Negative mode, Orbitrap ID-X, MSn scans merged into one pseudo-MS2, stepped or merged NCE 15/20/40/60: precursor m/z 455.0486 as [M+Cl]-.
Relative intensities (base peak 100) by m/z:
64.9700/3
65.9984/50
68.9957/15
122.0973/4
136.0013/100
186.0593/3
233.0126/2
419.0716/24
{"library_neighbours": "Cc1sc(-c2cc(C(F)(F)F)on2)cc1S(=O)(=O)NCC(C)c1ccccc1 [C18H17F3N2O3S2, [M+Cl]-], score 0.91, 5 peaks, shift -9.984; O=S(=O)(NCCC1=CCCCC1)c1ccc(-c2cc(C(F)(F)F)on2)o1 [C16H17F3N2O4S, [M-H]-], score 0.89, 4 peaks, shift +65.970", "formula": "C17H19F3N2O3S2", "fragments": "419.0716 C17H18F3N2O3S2-; 186.0593 C8H12NO2S-; 136.0013 C4HF3NO-; 122.0973 C8H12N-; 68.9957 CF3-; 65.9984 C3NO-", "neutral_losses": "ClH (hydrogen chloride) to 419.0716", "smiles": "Cc1sc(-c2cc(C(F)(F)F)on2)cc1S(=O)(=O)NCCC1=CCCCC1", "name": "N-[2-(CYCLOHEX-1-EN-1-YL)ETHYL]-2-METHYL-5-[5-(TRIFLUOROMETHYL)-1,2-OXAZOL-3-YL]THIOPHENE-3-SULFONAMIDE"}
